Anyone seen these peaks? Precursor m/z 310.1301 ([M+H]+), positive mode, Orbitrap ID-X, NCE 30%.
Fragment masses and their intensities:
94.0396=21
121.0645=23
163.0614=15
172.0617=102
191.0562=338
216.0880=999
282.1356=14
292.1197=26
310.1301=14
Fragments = 216.0880 C10H10N5O+, 172.0617 C8H6N5+
Formula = C16H15N5O2
Smiles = O=C(NCCOc1ccccc1)c1ccc(-n2cccn2)nn1
